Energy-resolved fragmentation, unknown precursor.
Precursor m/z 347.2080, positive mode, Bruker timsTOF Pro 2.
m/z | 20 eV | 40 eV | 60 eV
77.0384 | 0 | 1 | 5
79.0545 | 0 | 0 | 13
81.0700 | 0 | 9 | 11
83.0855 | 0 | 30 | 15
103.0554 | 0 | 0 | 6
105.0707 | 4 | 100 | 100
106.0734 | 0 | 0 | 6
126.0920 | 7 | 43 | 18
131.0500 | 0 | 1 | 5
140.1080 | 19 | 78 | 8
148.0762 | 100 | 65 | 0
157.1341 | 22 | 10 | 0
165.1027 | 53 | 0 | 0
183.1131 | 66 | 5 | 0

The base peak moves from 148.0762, C9H10NO+, at the lowest energy to 105.0707, C8H9+, at the highest.
How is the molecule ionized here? [M+H]+
Interpreted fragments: 183.1131 C9H15N2O2+, 165.1027 C9H13N2O+, 157.1341 C8H17N2O+, 148.0762 C9H10NO+, 140.1080 C8H14NO+, 126.0920 C7H12NO+, 105.0707 C8H9+, 83.0855 C6H11+
What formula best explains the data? C18H26N4O3
Structure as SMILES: CNC(=O)C1CCC(NC(=O)NCc2ccc(CC(N)=O)cc2)CC1
